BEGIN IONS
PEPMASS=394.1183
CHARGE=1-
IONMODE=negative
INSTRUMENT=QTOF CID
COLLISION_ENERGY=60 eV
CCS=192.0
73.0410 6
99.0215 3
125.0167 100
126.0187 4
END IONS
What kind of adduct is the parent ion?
[M+HCOO]-
Computed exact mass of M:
349.1193
Formulas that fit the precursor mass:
C10H19F4N5O2S (+1.5 ppm), C17H20ClN3O3 (+2.2 ppm), C12H20FN5O4S (-5.5 ppm), C15H19ClF3N3O (+9.2 ppm); 82 CHNOPSFCl formulas within 10 ppm
Neutral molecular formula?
C17H20ClN3O3
Fragment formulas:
125.0167 C7H6Cl-; 99.0215 C3H3N2O2-; 73.0410 C2H5N2O-
Molecular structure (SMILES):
CC(Cc1cccc(Cl)c1)NC(=O)CNC(=O)NCc1ccco1
